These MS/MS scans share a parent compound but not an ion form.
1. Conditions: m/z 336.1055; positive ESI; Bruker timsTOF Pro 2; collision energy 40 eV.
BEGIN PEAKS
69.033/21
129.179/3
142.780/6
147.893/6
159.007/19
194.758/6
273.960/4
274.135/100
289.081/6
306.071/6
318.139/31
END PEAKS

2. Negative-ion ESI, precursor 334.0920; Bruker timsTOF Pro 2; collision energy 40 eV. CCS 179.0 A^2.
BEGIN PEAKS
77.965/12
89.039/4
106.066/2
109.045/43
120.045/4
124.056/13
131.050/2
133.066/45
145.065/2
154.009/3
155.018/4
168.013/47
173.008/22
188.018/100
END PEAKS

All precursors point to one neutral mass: 335.0982 from 336.1055 as [M+H]+; 335.0993 from 334.0920 as [M-H]-.
Question: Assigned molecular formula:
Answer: C17H18FNO3S
Question: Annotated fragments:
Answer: from the [M+H]+ precursor, 306.071 C16H15FO3S+, 69.033 C4H5O+
Question: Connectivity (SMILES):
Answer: Cc1ccc(S(=O)(=O)NCC2CCOc3ccccc32)c(F)c1
